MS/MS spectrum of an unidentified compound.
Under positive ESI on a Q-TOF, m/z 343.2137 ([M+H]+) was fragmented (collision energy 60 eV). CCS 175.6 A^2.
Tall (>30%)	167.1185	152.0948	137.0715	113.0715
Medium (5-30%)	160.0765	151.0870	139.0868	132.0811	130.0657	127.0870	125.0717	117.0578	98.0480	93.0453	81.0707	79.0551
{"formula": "C19H26N4O2", "smiles": "C(C)(C)c1nn(C)c(OC)c1CNC1CC(=O)N(c2ccccc2)C1"}
